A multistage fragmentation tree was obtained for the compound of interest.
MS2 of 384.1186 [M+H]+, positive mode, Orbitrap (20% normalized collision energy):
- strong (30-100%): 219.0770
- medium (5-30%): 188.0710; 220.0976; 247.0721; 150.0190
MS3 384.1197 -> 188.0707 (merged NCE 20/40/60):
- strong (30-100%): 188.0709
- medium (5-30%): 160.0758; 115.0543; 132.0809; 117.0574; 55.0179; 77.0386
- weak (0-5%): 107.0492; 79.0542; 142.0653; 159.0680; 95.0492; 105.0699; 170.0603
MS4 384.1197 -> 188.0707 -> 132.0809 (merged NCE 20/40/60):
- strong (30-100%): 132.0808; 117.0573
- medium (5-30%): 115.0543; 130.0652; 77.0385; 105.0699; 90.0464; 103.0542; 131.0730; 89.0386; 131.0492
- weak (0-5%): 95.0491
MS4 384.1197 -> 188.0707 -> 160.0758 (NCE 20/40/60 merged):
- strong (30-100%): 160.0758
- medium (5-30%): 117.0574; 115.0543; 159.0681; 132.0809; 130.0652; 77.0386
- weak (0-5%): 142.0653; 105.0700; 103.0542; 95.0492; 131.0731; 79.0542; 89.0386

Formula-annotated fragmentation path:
C19H18N3O6+ -(C8H8N2O4)-> C11H10NO2+ -(C2O2)-> C9H10N+
C19H18N3O6+ -(C8H8N2O4)-> C11H10NO2+ -(CO)-> C10H10NO+
Candidate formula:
C19H17N3O6
Ontology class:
Benzoic acids and derivatives
What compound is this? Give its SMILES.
C1CCC(C(=O)Nc2ccccc2C(=O)O)N1C(=O)c1ccc([N+](=O)[O-])cc1
What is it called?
2-[[1-(4-nitrobenzoyl)pyrrolidine-2-carbonyl]amino]benzoic acid
